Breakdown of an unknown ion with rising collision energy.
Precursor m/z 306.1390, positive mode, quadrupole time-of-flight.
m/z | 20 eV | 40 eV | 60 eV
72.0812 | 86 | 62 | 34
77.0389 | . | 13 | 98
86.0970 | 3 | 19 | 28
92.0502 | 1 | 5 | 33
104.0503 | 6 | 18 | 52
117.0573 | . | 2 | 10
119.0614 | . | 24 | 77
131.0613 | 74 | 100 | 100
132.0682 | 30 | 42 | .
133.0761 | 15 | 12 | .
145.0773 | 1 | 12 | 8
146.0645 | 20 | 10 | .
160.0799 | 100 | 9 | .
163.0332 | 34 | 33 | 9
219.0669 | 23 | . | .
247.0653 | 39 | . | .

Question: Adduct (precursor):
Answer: [M+H]+
Question: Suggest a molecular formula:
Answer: C14H19N5OS
Question: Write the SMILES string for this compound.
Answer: CCCNC(=O)C(C)SCc1nnnn1-c1ccccc1
